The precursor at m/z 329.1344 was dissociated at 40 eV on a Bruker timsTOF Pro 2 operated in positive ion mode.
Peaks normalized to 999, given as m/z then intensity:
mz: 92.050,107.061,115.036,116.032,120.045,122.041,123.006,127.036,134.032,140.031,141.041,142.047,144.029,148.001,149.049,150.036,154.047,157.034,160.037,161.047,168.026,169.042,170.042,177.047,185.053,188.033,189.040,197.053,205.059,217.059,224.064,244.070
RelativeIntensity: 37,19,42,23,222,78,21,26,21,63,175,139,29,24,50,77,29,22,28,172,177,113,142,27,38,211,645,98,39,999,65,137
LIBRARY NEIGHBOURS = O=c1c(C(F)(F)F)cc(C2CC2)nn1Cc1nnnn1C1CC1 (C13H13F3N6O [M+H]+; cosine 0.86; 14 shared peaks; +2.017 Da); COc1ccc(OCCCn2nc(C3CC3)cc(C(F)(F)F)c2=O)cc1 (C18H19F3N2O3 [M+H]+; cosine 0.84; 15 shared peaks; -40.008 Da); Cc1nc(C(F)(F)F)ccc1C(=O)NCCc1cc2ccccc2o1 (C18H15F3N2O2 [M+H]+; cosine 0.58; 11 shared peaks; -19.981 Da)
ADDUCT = [M+H]+
FORMULA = C13H15F3N6O
PRECURSOR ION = C13H16F3N6O+
FRAGMENTS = 217.059 C9H8F3N2O+, 188.033 C8H5F3NO+, 120.045 C7H6NO+
SMILES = n1nnc(Cn2nc(C3CC3)cc(C(F)(F)F)c2=O)n1CCC
